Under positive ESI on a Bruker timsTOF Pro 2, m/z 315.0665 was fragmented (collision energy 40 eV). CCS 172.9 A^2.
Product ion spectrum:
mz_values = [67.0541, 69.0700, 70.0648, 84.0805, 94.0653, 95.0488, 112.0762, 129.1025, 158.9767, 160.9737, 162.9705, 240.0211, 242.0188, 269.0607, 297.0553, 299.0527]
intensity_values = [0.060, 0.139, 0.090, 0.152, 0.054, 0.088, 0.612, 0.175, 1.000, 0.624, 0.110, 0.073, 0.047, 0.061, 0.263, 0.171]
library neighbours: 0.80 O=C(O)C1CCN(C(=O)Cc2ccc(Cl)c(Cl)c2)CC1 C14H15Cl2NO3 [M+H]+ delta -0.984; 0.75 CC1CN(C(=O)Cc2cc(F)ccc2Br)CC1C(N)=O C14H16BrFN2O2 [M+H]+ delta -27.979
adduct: [M+H]+
candidate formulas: C8H13F2N4O5P (+0.2 ppm), C13H7F5N4 (+0.4 ppm), C14H16Cl2N2O2 (+1.1 ppm), C12H12ClFN4O3 (+3.3 ppm); 80 CHNOPSFCl formulas within 10 ppm
formula: C14H16Cl2N2O2
fragments: 297.0553 C14H15Cl2N2O+, 158.9767 C7H5Cl2+, 129.1025 C6H13N2O+, 112.0762 C6H10NO+, 95.0488 C6H7O+, 84.0805 C5H10N+, 70.0648 C4H8N+, 69.0700 C5H9+
diagnostic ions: 84.0805 = tetrahydropyridinium (piperidine type)
smiles: O=C(Cc1cc(Cl)ccc1Cl)NCC1CCCC(=O)N1
